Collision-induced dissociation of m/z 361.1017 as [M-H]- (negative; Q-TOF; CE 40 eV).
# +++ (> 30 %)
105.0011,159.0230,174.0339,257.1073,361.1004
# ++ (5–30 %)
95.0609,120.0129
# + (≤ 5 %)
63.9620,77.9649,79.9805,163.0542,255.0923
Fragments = 257.1073 C10H17N4O2S-, 174.0339 C5H8N3O2S-, 105.0011 C3H5O2S-
Formula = C13H22N4O4S2
Rdbe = 5
Groups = sulfonamide; piperidine; pyrazole
Smiles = Cc1cnn(C)c1S(=O)(=O)NC1CCCN(S(=O)(=O)C2CC2)C1
